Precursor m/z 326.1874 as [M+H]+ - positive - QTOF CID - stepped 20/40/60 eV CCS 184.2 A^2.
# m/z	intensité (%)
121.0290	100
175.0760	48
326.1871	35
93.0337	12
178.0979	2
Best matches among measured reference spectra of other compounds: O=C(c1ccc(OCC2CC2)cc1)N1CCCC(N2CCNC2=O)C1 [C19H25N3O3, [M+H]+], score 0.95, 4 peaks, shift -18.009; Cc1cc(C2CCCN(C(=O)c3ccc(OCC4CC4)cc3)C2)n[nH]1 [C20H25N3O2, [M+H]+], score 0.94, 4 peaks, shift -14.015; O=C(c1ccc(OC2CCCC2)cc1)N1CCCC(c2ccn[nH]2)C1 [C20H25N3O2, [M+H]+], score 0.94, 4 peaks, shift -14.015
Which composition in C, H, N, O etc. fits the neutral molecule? C19H23N3O2
Identify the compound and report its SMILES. O=C(c1ccc(OCC2CC2)cc1)N1CCCC(c2ccn[nH]2)C1
Identify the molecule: 1-[4-(cyclopropylmethoxy)benzoyl]-3-(1H-pyrazol-5-yl)piperidine
